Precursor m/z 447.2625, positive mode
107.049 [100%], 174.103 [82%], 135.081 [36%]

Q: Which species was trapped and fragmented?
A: [M]+
Q: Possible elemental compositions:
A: C26H33N5O2 (-0.8 ppm), C23H42FNO2S2 (-2.4 ppm), C21H36F3N5S (-2.9 ppm), C14H36F2N9O3P (-3.6 ppm), C18H40ClF2N5OS (+4.5 ppm); 38 CHNOPSFCl formulas within 5 ppm
Q: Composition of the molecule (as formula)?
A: C26H33N5O2
Q: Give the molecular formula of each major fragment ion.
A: 174.103 C10H12N3+, 135.081 C9H11O+, 107.049 C7H7O+
Q: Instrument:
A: Orbitrap ID-X
Q: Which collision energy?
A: NCE 60
